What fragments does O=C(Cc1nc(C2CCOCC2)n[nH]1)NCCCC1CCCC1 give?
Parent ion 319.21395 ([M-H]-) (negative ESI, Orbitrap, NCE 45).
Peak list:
121.06446 | 3 <C6H7N3->; 136.08812 | 79 <C7H10N3->; 148.08823 | 17 <C8H10N3->; 166.09882 | 100 <C8H12N3O->; 319.21628 | 3
